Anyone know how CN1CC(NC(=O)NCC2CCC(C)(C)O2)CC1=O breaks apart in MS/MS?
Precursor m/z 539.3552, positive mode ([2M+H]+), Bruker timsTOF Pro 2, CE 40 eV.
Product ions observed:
95.085 (56)
98.061 (144)
112.112 (75)
115.087 (273)
130.124 (1000)
155.120 (25)
156.102 (21)
158.091 (29)
173.129 (279)
173.136 (46)
252.170 (70)
270.181 (989)
Ion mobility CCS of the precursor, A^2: 228.6
